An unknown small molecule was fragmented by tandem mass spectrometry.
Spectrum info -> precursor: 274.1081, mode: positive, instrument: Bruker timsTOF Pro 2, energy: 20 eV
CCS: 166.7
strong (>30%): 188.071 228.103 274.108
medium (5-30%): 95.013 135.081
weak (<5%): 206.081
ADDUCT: [M+H]+
FORMULA: C15H15NO4
GROUPS: carboxylic acid; amide; benzene ring; furan
SMILES: CC(C)(C(=O)O)c1ccc(NC(=O)c2ccoc2)cc1
